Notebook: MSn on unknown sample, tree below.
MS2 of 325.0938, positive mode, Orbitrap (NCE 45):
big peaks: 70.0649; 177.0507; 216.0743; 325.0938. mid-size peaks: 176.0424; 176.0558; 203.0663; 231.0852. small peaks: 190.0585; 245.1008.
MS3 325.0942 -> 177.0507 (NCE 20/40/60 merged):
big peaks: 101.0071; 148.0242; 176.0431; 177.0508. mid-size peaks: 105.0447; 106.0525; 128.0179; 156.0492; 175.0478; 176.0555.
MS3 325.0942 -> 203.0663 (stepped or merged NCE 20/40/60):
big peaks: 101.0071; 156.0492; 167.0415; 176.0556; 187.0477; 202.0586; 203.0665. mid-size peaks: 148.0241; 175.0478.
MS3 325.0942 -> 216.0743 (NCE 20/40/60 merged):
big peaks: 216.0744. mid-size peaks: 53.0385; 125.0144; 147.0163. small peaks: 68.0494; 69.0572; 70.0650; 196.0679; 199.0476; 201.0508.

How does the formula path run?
C11H16F3N4O2S+ -(C2H7NO2S)-> C9H9F3N3+
What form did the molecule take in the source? [M+H]+
What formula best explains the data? C11H15F3N4O2S
Annotated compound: N-methyl-N-{1-[6-(trifluoromethyl)pyrimidin-4-yl]pyrrolidin-3-yl}methanesulfonamide
Best-matching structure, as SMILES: S(C)(=O)(=O)N(C)C1CCN(c2cc(C(F)(F)F)ncn2)C1
